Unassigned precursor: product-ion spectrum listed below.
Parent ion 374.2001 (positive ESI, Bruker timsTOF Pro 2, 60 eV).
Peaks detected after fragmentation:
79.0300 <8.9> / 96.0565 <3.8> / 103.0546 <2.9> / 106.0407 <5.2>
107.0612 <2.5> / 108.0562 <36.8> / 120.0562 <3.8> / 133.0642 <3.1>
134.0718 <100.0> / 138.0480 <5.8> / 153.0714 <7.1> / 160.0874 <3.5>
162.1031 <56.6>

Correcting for [M+H]+, the parent compound comes out at 374.2001 - 1.0073 = 373.1928 Da.
Of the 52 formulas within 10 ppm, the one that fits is C19H24FN5O2 (+3.8 ppm, RDBE 10).
Main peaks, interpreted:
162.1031 C9H12N3+, loss of C10H13FN2O2
160.0874 C9H10N3+, loss of C10H15FN2O2
153.0714 C9H10FO+, loss of C10H15N5O
134.0718 C7H8N3+, loss of C12H17FN2O2
133.0642 C9H9O+, loss of C10H16FN5O
120.0562 C6H6N3+, loss of C13H19FN2O2
108.0562 C5H6N3+, loss of C14H19FN2O2
The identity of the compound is COc1ccc(CCNC(=O)NC2CCCN(c3ncccn3)C2)cc1F, formula C19H24FN5O2.
